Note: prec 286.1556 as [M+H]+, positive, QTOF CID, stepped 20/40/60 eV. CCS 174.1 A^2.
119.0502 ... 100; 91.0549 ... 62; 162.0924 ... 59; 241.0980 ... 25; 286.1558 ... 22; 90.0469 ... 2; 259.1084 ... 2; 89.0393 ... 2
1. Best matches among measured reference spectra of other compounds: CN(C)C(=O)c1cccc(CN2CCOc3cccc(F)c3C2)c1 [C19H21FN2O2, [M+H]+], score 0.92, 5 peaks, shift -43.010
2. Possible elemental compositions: C11H22F3N3S (-1.2 ppm), C16H19N3O2 (+2.1 ppm), C11H20ClN7 (+5.1 ppm); 21 CHNOPSFCl formulas within 10 ppm
3. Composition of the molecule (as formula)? C16H19N3O2
4. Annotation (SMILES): Cc1ncn(Cc2cccc(C(=O)N(C)C)c2)c(=O)c1C
